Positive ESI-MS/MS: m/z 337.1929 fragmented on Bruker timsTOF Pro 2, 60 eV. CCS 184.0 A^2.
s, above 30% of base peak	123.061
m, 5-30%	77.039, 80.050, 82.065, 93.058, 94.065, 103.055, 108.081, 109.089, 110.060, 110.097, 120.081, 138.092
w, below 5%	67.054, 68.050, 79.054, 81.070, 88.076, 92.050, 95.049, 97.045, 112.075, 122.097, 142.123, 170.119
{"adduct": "[M+H]+", "neutral_mass": "336.1849", "candidate_formulas": "C18H25FN2O3 (+2.1 ppm), C14H24N8S (+3.4 ppm), C12H26FN6O2P (+5.2 ppm), C13H25F5N2O2 (+6.0 ppm), C16H24F4N2O (+9.4 ppm); 33 CHNOPSFCl formulas within 10 ppm", "formula": "C18H25FN2O3", "diagnostic_ions": "77.039 = phenyl", "smiles": "COC(=O)C(C)N1CCC(C(=O)NCc2ccc(C)c(F)c2)CC1"}
